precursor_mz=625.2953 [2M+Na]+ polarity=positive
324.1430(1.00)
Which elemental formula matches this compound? C14H23NO6. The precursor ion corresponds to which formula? C28H46N2NaO12+. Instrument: Bruker timsTOF Pro 2. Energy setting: 20/40/60 eV combined. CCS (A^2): 243.3.
